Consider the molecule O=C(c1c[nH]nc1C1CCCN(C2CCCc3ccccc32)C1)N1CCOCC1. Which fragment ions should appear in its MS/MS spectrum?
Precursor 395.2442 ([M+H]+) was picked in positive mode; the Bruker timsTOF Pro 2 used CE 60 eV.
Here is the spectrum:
88.076 2 C4H10NO+
91.054 51 C7H7+
106.065 4 C7H8N+
115.055 4 C9H7+
116.062 10 C9H8+
121.076 5 C7H9N2+
122.072 4 C6H8N3+
129.070 10 C10H9+
131.086 100 C10H11+
133.077 28 C8H9N2+
149.072 11 C8H9N2O+
150.067 10 C7H8N3O+
150.103 8 C8H12N3+
160.087 7 C9H10N3+
161.071 13 C9H9N2O+
178.098 36 C9H12N3O+
CCS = 199.9
